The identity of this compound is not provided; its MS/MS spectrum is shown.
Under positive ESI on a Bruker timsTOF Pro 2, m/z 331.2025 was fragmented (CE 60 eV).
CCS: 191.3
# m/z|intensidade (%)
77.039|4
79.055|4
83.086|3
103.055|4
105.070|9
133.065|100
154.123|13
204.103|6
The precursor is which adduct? [M+H]+
What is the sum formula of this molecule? C19H26N2O3
Compound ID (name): N-[2-(2-cyclopentylacetamido)ethyl]-2-(2,3-dihydro-1-benzofuran-5-yl)acetamide
In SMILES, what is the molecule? O=C(Cc1ccc2c(c1)CCO2)NCCNC(=O)CC1CCCC1
